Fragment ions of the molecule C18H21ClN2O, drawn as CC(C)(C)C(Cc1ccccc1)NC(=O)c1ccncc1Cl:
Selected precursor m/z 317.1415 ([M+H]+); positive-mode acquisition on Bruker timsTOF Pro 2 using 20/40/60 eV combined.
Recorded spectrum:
Big peaks (over 30%)	113.0030; 114.0108 [C5H5ClN+]; 157.0169 [C6H6ClN2O+]; 317.1423 [C18H22ClN2O+]
Mid-size peaks (5 to 30%)	78.0340 [C5H4N+]; 91.0546 [C7H7+]; 105.0703 [C8H9+]
Ion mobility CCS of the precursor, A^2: 178.0
